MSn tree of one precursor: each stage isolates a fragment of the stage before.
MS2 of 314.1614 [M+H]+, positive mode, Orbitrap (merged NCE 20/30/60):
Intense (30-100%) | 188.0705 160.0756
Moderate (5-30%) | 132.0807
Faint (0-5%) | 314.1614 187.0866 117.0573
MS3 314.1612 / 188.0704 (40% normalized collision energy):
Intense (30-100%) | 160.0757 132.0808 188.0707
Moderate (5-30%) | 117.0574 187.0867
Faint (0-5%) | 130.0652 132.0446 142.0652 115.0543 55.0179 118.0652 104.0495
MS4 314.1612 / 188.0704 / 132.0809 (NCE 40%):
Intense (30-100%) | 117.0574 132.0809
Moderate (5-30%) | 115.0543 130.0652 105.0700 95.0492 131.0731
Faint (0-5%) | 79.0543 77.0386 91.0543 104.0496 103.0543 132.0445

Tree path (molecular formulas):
C16H20N5O2+, minus C5H10N4 gives C11H10NO2+, minus C2O2 gives C9H10N+
{"formula": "C16H19N5O2", "smiles": "CC(NC(=O)c1ccccc1N1CCCC1=O)c1nncn1C", "name": "N-[1-(4-methyl-4H-1,2,4-triazol-3-yl)ethyl]-2-(2-oxopyrrolidin-1-yl)benzamide"}
